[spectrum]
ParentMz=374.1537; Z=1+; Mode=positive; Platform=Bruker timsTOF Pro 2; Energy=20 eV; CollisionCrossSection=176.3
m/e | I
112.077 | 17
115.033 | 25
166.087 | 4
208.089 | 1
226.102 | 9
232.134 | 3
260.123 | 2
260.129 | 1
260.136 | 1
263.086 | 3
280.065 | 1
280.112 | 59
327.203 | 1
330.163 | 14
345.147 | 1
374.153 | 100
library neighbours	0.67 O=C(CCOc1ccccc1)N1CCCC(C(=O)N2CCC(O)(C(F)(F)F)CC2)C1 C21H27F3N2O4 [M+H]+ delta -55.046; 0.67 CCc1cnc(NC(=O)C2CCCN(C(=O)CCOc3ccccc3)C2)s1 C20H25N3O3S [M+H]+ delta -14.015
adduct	[M+H]+
formula	C19H23N3O3S
groups	amide, benzene ring, piperidine, thiazole
smiles	Cc1cnc(NC(=O)C2CCN(C(=O)CCOc3ccccc3)CC2)s1
name	N-(5-methyl-1,3-thiazol-2-yl)-1-(3-phenoxypropanoyl)piperidine-4-carboxamide
